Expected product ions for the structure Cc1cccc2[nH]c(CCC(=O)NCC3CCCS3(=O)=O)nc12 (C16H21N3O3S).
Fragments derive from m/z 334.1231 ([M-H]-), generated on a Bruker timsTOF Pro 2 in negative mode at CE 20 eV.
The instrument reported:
- 185.0722 → 7 <C11H9N2O->
- 202.0984 → 96 <C11H12N3O->
- 268.1457 → 5 <C16H18N3O->
- 270.1615 → 8 <C16H20N3O->
- 334.1234 → 100 <C16H20N3O3S->
Ion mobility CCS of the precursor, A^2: 172.8
